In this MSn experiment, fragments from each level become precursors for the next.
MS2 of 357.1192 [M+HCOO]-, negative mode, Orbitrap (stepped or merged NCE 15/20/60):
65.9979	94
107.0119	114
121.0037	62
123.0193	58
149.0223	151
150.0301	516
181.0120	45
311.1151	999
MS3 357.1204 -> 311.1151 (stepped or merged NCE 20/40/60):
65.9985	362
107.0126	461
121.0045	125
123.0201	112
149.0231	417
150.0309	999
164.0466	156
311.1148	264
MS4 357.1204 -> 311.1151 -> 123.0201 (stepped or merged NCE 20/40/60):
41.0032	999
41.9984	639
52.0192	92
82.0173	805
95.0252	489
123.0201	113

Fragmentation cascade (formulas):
C17H17N4O5- -(CH2O2)-> C16H15N4O3-
formula	C16H16N4O3
smiles	CCc1ccc(NC(=O)Cn2cnc3onc(C)c3c2=O)cc1
name	N-(4-ETHYLPHENYL)-2-{3-METHYL-4-OXO-4H,5H-[1,2]OXAZOLO[5,4-D]PYRIMIDIN-5-YL}ACETAMIDE
